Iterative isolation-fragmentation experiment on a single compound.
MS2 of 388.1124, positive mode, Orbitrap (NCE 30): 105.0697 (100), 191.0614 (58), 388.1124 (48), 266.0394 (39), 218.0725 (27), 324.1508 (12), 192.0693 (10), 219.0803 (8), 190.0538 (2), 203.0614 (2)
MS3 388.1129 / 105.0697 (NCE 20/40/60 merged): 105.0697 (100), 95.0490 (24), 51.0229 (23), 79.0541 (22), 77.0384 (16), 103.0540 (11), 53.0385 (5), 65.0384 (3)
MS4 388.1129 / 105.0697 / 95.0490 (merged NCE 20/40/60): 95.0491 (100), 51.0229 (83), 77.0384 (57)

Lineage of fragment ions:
C19H19FN3O3S+, minus C11H10FN3O3S gives C8H9+
1. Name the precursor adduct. [M+H]+
2. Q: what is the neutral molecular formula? C19H18FN3O3S
3. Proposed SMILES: Cc1cccc(CS(=O)(=O)N2CCc3nc4ccc(F)cn4c(=O)c3C2)c1
